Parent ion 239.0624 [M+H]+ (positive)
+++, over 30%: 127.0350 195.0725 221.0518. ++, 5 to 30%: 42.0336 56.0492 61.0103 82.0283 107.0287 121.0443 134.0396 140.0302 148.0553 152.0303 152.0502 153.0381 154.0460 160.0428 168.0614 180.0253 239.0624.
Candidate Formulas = C11H8F2N2O2 (-1.1 ppm), C8H15ClN2O2S (+3.6 ppm), C14H7FN2O (+3.7 ppm); 9 CHNOPSFCl formulas within 5 ppm
Formula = C11H8F2N2O2
Fragments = 221.0518 C11H7F2N2O+, 195.0725 C10H9F2N2+, 160.0428 C9H5FN2+
Smiles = Cn1cc(C(=O)O)c(-c2ccc(F)cc2F)n1
Instrument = Orbitrap ID-X
Collision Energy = 45% (normalized)
